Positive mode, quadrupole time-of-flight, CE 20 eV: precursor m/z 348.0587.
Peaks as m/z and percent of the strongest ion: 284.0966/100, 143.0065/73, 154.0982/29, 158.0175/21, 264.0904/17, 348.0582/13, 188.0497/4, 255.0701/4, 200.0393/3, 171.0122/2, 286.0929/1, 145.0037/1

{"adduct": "[M+H]+", "precursor_ion": "C13H16ClFN3O3S+", "formula": "C13H15ClFN3O3S", "rdbe": "7", "groups": "aniline nitrogen, sulfonamide, benzene ring, aryl fluoride, aryl chloride", "smiles": "S(=O)(=O)(Cc1ccc(F)c(Cl)c1)Nc1noc(C(C)(C)C)n1"}
